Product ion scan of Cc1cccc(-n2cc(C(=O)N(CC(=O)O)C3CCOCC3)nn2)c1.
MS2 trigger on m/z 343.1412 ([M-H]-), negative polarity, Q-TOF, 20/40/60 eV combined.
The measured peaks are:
96.0098 (4)
98.0252 (11)
131.0502 (2)
158.0811 (5)
182.0825 (100)
187.0862 (10)
271.1452 (11)
Ion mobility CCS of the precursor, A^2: 188.3
